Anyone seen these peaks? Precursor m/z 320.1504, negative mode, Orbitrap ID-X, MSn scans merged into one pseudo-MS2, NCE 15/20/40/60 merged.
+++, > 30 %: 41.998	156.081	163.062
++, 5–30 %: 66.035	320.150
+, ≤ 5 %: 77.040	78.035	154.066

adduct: [M-H]-
candidate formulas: C11H24N5O4P (+3.4 ppm), C14H24FNO6 (-3.4 ppm), C18H19N5O (-4.0 ppm), C10H20FN7O4 (+5.0 ppm); 14 CHNOPSFCl formulas within 5 ppm
formula: C18H19N5O
fragments: 163.062 C7H7N4O-; 156.081 C11H10N-; 66.035 C4H4N-; 41.998 CNO-
groups: amide, benzene ring, pyrimidine
smiles: O=C(NCCNc1ncccn1)C(c1ccccc1)n1cccc1
